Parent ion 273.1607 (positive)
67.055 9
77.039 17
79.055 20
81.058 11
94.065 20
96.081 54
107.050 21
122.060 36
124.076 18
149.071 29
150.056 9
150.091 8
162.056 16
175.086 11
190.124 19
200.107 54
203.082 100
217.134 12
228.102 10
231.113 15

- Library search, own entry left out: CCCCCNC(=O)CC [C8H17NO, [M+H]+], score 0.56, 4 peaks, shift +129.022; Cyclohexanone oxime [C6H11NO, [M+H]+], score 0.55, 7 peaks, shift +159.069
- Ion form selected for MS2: [M+H]+
- Exact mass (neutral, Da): 272.1525
- Which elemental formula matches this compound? C16H20N2O2
- What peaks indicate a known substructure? 77.039 = phenyl
- In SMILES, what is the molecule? C(C)Oc1cc(NC(=O)C2(C#N)CCCC2)ccc1C
- Instrument: Bruker timsTOF Pro 2
- Collision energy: 40 eV
- CCS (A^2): 171.3
